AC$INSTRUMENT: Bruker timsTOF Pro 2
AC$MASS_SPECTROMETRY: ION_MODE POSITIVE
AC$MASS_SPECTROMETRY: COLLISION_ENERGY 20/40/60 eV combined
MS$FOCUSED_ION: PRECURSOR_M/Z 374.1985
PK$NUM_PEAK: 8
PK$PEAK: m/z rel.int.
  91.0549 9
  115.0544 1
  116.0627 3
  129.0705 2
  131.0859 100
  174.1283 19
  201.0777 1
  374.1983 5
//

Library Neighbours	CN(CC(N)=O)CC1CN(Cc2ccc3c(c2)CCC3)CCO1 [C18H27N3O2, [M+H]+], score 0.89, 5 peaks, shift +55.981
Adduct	[M+H]+
Neutral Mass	373.1903
Formula	C22H23N5O
Fragments	174.1283 C12H16N+; 131.0859 C10H11+; 91.0549 C7H7+
Smiles	CN(Cc1nnc2n(C)c(=O)c3ccccc3n12)C1CCCc2ccccc21
